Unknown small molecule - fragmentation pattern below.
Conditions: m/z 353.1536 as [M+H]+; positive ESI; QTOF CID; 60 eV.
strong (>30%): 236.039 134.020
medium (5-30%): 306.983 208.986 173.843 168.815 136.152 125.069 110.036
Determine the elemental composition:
C17H24N2O4S
SMILES:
Cc1cccc(S(=O)(=O)N2CCC(C3CCC(C(N)=O)O3)CC2)c1
